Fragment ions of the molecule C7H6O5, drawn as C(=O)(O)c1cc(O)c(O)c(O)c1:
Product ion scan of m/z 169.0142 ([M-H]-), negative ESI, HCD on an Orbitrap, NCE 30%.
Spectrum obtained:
strong (>30%): 125.0240 [C6H5O3-]
medium (5-30%): 69.0342 169.0139 [C7H5O5-] 97.0291 [C5H5O2-] 81.0342 [C5H5O-]
